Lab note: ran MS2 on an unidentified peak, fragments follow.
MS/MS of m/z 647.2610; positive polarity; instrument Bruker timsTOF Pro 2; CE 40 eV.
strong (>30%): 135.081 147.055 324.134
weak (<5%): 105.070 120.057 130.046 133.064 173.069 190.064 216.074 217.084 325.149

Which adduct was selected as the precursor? [2M+H]+. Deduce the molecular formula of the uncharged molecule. C18H17N3O3. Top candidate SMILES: COc1ccccc1C(C)NC(=O)c1cc(-c2cccnc2)on1.
